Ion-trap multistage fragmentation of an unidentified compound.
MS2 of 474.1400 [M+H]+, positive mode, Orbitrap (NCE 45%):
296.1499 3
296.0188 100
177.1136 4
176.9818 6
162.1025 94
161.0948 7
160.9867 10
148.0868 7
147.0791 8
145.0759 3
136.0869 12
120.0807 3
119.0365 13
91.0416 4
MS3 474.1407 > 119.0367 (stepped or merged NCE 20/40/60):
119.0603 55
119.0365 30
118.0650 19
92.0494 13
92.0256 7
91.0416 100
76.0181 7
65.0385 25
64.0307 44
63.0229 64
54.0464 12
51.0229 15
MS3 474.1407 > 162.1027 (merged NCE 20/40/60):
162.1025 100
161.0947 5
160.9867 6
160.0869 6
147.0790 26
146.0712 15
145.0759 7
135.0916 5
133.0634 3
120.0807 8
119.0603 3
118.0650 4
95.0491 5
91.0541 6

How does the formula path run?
C22H22F2N5O3S+ -(C13H10F2N2O3S)-> C9H12N3+
- Deduce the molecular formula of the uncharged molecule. C22H21F2N5O3S
- SMILES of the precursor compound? Nc1nccc(C2CCCN(C(=O)c3cccc(NS(=O)(=O)c4ccc(F)c(F)c4)c3)C2)n1
